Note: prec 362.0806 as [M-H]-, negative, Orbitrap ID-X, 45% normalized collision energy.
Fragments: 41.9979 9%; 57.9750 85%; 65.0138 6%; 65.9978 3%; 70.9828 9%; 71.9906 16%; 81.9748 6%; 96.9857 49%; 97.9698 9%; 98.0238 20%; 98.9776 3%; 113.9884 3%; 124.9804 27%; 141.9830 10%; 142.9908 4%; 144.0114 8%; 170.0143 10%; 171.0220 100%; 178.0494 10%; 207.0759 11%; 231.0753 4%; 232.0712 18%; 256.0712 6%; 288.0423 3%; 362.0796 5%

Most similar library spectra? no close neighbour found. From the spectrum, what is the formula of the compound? C16H17N3O5S. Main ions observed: 171.0220 C6H7N2O2S-, 124.9804 C4HN2OS-, 96.9857 C3HN2S-. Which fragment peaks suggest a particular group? 41.9979 = cyanate. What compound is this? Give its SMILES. CCOC(=O)c1csc(NC(=O)C2CC(=O)N(Cc3ccco3)C2)n1.
